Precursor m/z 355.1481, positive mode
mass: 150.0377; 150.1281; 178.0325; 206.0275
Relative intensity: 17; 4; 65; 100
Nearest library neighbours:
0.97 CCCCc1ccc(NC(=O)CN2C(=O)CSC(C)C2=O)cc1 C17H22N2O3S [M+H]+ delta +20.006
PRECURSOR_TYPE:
[M+H]+
Possible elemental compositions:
C20H22N2O2S (+1.8 ppm), C17H20F6O (-2.9 ppm), C22H20F2O2 (-6.5 ppm); 80 CHNOPSFCl formulas within 10 ppm
Proposed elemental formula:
C20H22N2O2S
Structural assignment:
CCN(C(=O)CN1C(=O)CSc2ccccc21)c1cc(C)ccc1C
Instrument:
Bruker timsTOF Pro 2
Collision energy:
20 eV
CCS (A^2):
175.6
